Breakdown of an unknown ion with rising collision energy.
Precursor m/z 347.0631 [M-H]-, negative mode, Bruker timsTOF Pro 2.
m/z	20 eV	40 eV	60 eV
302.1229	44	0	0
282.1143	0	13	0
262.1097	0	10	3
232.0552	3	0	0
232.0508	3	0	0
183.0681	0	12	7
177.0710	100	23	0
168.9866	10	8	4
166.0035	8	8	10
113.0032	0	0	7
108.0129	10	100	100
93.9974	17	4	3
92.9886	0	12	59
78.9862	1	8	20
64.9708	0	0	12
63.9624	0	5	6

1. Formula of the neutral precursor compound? C14H18ClFN2O3S
2. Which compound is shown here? 1-{1-[2-(2-chloro-6-fluorophenyl)acetyl]pyrrolidin-2-yl}-N-methylmethanesulfonamide
3. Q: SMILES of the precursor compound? CNS(=O)(=O)CC1CCCN1C(=O)Cc1c(F)cccc1Cl
